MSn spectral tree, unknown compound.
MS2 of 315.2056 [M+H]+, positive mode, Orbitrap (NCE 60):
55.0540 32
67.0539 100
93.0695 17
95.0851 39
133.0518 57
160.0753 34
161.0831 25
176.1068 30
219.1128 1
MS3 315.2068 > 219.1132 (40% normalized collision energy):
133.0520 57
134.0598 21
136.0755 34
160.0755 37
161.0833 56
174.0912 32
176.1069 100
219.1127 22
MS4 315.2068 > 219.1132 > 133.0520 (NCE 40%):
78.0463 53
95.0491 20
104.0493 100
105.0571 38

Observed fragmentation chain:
C19H27N2O2+ -(C7H12)-> C12H15N2O2+ -(C4H8NO)-> C8H7NO+
Q: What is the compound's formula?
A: C19H26N2O2
Q: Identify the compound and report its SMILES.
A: COc1ccccc1N1CCC(NC(=O)C(C2CC2)C2CC2)C1
